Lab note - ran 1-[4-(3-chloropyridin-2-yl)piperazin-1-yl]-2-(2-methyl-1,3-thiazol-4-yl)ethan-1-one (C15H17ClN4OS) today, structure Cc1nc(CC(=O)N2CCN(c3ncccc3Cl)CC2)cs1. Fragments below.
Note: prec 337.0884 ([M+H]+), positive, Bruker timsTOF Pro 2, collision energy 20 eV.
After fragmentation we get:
strong (>30%): 198.080 [C9H13ClN3+] 337.089 [C15H18ClN4OS+] 140.017 [C6H6NOS+]
medium (5-30%): 155.037 [C7H8ClN2+] 112.022 [C5H6NS+]
weak (<5%): 183.059 [C8H11N2OS+]
CCS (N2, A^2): 180.2
